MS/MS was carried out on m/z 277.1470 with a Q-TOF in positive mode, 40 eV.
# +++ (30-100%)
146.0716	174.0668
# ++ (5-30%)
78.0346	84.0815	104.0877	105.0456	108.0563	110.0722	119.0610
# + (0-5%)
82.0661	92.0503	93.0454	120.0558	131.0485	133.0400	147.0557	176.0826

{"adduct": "[M+H]+", "candidate_formulas": "C11H18F2N4O2 (-0.2 ppm), C13H24O4S (+0.7 ppm), C13H22ClFN2O (-2.7 ppm), C6H19ClF2N8 (+2.9 ppm), C14H17FN4O (+3.9 ppm); 16 CHNOPSFCl formulas within 10 ppm", "formula": "C14H17FN4O", "groups": "amide; pyrrolidine; pyrazole; pyrimidine", "smiles": "C1N(C(=O)c2cnc3cc(C)nn3c2C)CCC1(C)F", "name": "1-{2,7-dimethylpyrazolo[1,5-a]pyrimidine-6-carbonyl}-3-fluoro-3-methylpyrrolidine"}
